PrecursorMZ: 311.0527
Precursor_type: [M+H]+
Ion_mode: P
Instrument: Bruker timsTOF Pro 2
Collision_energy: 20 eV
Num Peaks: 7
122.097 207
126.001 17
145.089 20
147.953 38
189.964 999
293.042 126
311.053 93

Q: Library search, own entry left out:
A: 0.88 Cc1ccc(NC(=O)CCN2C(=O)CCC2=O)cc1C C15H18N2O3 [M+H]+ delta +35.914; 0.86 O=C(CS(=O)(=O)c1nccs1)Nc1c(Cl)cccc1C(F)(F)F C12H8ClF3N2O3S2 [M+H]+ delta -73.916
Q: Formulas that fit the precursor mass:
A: C8H17F2O6PS (+0.9 ppm), C13H14N2O3S2 (+2.7 ppm), C12H17Cl2FN2S (-6.2 ppm); 85 CHNOPSFCl formulas within 10 ppm
Q: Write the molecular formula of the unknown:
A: C13H14N2O3S2
Q: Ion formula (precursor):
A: C13H15N2O3S2+
Q: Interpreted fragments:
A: 293.042 C13H13N2O2S2+; 189.964 C5H4NO3S2+; 122.097 C8H12N+
Q: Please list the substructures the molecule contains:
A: amide; sulfone; benzene ring; thiazole
Q: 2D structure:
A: Cc1cc(C)cc(NC(=O)CS(=O)(=O)c2nccs2)c1
